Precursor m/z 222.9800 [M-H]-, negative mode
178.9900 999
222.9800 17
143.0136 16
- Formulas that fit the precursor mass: C7H7F2O2PS (+0.1 ppm), C8H7ClF2OS (-0.6 ppm), C10H5ClO4 (-1.6 ppm), C9H5FN2S2 (-2.4 ppm), C5H2F2N2O6 (-3.6 ppm); 10 CHNOPSFCl formulas within 5 ppm
- From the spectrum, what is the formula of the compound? C10H5ClO4
- Major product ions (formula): 178.9900 C9H4ClO2-
- Give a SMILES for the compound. Clc1ccc2c(=O)cc(C(=O)O)oc2c1
- Name: 7-chloro-4-oxo-4H-chromene-2-carboxylic acid
- MS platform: Orbitrap ID-X
- Energy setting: 20% (normalized)
